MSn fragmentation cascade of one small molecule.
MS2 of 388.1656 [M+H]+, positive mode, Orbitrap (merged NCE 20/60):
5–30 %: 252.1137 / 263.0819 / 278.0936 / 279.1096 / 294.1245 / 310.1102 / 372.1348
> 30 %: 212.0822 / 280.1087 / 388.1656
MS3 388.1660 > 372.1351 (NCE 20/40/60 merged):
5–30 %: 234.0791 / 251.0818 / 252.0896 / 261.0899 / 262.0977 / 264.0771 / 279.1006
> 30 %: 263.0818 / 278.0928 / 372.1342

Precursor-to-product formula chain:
C23H22N3O3+ -(CH4)-> C22H18N3O3+
Formula: C23H21N3O3
Name: APS-2-79
Smiles: COc1cc2ncnc(Nc3ccc(Oc4ccccc4)cc3C)c2cc1OC
